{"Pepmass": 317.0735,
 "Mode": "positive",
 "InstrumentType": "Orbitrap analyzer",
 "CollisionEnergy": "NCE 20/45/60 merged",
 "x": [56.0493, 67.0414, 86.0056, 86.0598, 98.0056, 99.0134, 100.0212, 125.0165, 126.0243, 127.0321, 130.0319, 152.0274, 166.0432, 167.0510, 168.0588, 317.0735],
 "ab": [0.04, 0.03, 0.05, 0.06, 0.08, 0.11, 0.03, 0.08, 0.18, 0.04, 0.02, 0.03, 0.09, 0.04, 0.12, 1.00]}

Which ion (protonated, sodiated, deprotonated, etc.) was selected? [M+H]+. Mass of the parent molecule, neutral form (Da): 316.0664. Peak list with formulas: 168.0588 C7H10N3S+, 167.0510 C7H9N3S+, 166.0432 C7H8N3S+, 99.0134 C4H5NS+, 98.0056 C4H4NS+, 86.0598 C4H8NO+, 86.0056 C3H4NS+, 56.0493 C3H6N+. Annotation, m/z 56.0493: C3H6N+. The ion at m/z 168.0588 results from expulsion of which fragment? C4H7NO3S. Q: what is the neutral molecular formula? C11H16N4O3S2. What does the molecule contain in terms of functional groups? sulfonamide, morpholine, imidazole. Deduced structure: CCc1nc2sc(C)nn2c1S(=O)(=O)N1CCOCC1. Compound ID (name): 4-({6-ETHYL-2-METHYLIMIDAZO[2,1-B][1,3,4]THIADIAZOL-5-YL}SULFONYL)MORPHOLINE.
